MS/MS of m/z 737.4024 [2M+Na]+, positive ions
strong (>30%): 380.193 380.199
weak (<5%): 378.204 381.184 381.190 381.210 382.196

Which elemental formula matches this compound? C20H27N3O3. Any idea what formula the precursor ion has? C40H54N6NaO6+. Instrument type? Bruker timsTOF Pro 2. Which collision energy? 20 eV. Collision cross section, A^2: 256.8.
